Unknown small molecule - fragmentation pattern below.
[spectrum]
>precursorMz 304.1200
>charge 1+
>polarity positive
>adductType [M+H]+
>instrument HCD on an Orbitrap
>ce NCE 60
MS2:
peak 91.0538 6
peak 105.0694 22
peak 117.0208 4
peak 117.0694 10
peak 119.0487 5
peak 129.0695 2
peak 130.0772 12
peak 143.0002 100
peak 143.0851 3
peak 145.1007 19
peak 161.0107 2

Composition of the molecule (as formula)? C16H18ClN3O. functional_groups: amide; benzene ring; pyrrolidine; pyrazole; aryl chloride. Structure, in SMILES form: Cc1ccccc1C1CCCN1C(=O)c1c(Cl)cnn1C. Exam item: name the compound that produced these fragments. 4-CHLORO-1-METHYL-5-[2-(2-METHYLPHENYL)PYRROLIDINE-1-CARBONYL]-1H-PYRAZOLE.
